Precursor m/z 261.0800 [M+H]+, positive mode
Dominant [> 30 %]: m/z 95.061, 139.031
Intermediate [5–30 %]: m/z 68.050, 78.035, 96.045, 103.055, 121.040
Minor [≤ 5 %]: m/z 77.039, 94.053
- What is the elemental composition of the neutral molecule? C14H13ClN2O
- How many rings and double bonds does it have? 9
- functional_groups: amide, benzene ring, pyridine, aryl chloride
- 2D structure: CC(C(=O)Nc1cccnc1)c1ccc(Cl)cc1
- Instrument: Bruker timsTOF Pro 2
- CE: 40 eV
- CCS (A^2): 165.8
